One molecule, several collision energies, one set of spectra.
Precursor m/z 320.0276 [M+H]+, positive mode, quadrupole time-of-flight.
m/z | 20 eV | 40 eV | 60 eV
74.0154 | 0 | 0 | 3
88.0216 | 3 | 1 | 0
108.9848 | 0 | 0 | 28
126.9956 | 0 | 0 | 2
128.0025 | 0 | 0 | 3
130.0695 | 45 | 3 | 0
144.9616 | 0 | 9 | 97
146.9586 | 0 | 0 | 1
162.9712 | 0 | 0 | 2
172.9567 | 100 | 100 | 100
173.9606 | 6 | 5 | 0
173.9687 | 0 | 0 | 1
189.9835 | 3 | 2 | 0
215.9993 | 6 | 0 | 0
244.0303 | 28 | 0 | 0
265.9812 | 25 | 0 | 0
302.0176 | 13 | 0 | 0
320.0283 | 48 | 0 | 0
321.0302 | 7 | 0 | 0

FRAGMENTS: 302.0176 C13H14Cl2NOS+; 265.9812 C9H10Cl2NO2S+; 244.0303 C11H12Cl2NO+; 172.9567 C7H3Cl2O+; 144.9616 C6H3Cl2+; 130.0695 C6H12NS+; 108.9848 C6H2Cl+
FORMULA: C13H15Cl2NO2S
NAME: 4-(2,4-dichlorobenzoyl)-7-methyl-1lambda4,4-thiazepan-1-one
SMILES: CC1CCN(C(=O)c2ccc(Cl)cc2Cl)CCS1=O
